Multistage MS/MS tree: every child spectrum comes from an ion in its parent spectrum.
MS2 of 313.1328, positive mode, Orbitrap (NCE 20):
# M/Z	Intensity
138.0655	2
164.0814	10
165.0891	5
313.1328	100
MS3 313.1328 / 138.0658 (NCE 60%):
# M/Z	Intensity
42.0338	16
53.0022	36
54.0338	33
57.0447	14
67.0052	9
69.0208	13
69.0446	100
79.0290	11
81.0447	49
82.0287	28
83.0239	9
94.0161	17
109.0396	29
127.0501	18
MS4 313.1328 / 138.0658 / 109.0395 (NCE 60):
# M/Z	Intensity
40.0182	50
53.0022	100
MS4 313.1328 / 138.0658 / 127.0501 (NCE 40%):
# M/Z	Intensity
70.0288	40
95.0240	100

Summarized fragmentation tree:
C13H21N4O3S+, minus C7H13NO2S gives C6H8N3O+, minus CH3N gives C5H5N2O+
{"adduct": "[M+H]+", "formula": "C13H20N4O3S", "smiles": "COc1ccnc(N2CC(CN(C)S(=O)(=O)C3CC3)C2)n1", "name": "N-{[1-(4-methoxypyrimidin-2-yl)azetidin-3-yl]methyl}-N-methylcyclopropanesulfonamide"}
